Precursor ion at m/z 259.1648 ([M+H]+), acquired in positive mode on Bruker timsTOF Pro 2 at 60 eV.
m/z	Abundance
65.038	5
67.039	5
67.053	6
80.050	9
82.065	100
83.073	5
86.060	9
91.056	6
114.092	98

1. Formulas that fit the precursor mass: C12H22N2O4 (-1.7 ppm), C13H23FN2S (+3.6 ppm), C10H21F3N2O2 (+7.8 ppm), C15H21F3 (-7.8 ppm); 7 CHNOPSFCl formulas within 10 ppm
2. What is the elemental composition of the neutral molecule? C12H22N2O4
3. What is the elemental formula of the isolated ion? C12H23N2O4+
4. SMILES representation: COCC1(C(N)=O)CCCN1C(=O)CC(C)(C)O
